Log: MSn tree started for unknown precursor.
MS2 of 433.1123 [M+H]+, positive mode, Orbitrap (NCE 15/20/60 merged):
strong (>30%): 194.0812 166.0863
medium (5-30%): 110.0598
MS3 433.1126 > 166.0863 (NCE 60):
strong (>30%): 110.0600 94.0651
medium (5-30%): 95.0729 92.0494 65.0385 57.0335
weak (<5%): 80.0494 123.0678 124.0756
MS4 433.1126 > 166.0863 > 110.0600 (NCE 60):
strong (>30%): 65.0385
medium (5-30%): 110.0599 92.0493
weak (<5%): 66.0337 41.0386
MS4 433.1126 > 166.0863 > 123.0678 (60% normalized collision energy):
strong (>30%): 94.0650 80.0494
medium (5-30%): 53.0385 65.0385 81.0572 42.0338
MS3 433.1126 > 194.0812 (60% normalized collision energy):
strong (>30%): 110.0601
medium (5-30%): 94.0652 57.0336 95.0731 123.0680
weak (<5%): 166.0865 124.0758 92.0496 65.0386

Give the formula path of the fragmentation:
C21H26BrN2O3+ -(C12H14BrNO)-> C9H12NO2+ -(C3H4O)-> C6H8NO+
C21H26BrN2O3+ -(C12H14BrNO)-> C9H12NO2+ -(C2H3O)-> C7H9NO+
C21H26BrN2O3+ -(C11H14BrN)-> C10H12NO3+
Q: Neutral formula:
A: C21H25BrN2O3
Q: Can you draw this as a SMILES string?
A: Cc1ccn(CC(C)(O)C(=O)N2CCC(c3ccc(Br)cc3)CC2)c(=O)c1
